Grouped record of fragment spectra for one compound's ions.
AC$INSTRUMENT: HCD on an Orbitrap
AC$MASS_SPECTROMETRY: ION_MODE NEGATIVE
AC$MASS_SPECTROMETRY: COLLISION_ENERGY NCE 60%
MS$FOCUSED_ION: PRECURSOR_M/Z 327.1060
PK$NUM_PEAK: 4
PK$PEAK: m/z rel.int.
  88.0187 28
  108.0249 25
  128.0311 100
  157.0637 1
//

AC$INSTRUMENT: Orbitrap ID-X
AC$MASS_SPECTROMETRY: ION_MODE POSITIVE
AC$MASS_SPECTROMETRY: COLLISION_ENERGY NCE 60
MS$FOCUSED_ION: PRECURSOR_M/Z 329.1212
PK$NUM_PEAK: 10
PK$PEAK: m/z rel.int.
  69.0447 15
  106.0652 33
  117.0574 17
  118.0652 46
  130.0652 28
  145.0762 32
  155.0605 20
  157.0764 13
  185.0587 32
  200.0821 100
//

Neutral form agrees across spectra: 328.1133 from 327.1060 as [M-H]-; 328.1139 from 329.1212 as [M+H]+.
{"formula": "C17H14F2N4O", "fragments": "from the [M+H]+ precursor, 200.0821 C11H10N3O+, 185.0587 C10H7N3O+, 157.0764 C10H9N2+, 155.0605 C10H7N2+, 145.0762 C9H9N2+", "smiles": "Cn1ncc(NC(=O)Nc2ccc(F)cc2F)c1-c1ccccc1"}
